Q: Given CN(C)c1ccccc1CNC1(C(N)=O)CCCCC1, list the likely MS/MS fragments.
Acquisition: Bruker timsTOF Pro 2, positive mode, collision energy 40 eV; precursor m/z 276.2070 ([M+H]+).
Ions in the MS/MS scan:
Ion m/z, Intensity, label
134.0969, 999, C9H12N+
118.0654, 122, C8H8N+
119.0730, 107, C8H9N+
91.0543, 84, C7H7+
